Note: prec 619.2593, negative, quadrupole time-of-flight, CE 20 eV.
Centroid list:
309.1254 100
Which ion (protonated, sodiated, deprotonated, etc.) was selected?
[2M-H]-
What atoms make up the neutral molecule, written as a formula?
C15H19FN2O4
Formula, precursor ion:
C30H37F2N4O8-
